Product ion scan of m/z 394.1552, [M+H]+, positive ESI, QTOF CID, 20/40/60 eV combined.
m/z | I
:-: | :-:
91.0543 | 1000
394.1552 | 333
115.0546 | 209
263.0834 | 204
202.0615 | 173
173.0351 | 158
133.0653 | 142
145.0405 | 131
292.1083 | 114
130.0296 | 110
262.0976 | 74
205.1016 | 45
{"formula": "C25H19N3O2", "precursor_ion": "C25H20N3O2+", "fragments": "263.0834 C16H11N2O2+; 202.0615 C10H8N3O2+; 173.0351 C9H5N2O2+; 115.0546 C9H7+; 91.0543 C7H7+", "name": "3-benzyl-4-oxo-N-(3-phenylprop-2-yn-1-yl)-3,4-dihydrophthalazine-1-carboxamide", "smiles": "O=c1c2ccccc2c(C(=O)NCC#Cc2ccccc2)nn1Cc1ccccc1"}
